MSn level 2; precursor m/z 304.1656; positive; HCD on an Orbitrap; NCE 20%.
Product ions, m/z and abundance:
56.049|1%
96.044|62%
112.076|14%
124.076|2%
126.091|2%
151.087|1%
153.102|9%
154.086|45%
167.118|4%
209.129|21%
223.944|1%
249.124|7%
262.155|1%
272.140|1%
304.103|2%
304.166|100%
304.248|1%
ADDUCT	[M+H]+
FORMULA	C16H21N3O3
SMILES	CC(=O)N1CCC(C(=O)N2CC(Oc3ccncc3)C2)CC1
